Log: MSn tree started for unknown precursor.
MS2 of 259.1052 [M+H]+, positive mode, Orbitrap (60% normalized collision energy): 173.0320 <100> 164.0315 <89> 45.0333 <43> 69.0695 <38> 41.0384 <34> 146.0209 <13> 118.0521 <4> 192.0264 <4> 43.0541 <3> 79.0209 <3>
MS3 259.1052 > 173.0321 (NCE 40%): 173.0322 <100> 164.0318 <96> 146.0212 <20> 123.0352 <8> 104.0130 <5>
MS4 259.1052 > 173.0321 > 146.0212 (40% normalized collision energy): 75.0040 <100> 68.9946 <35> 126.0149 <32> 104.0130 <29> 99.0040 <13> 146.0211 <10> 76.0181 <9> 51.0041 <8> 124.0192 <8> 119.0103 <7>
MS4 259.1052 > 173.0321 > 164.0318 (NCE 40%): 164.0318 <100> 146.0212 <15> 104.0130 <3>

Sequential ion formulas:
C12H14F3N2O+ -(C5H10O)-> C7H4F3N2+ -(CHN)-> C6H3F3N+
{"formula": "C12H13F3N2O", "smiles": "c1(C2=NC(C(C)C)CO2)cc(C(F)(F)F)ccn1"}
